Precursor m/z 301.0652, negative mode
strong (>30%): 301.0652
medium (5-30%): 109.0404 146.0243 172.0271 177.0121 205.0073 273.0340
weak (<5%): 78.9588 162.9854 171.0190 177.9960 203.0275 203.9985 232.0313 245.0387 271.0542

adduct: [M-H]-
neutral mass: 302.0725
formula: C15H14N2O3S
name: N-[4-(2,3-dihydro-1,4-benzodioxin-6-yl)-1,3-thiazol-2-yl]cyclopropanecarboxamide
smiles: O=C(Nc1nc(-c2ccc3c(c2)OCCO3)cs1)C1CC1
instrument: Orbitrap ID-X
collision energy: stepped or merged NCE 20/45/60
